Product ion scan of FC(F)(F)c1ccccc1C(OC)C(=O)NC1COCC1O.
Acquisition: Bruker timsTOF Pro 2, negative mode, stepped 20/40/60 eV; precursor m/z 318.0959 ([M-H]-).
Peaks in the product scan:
# s (above 30% of base peak)
128.0356 [C5H6NO3-],174.0293 [C8H5F3O-],318.0966 [C14H15F3NO4-],189.0535 [C9H8F3O-]
# m (5-30%)
243.0540
# w (below 5%)
146.0251,258.0766 [C14H12NO4-]
Collision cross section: 166.4
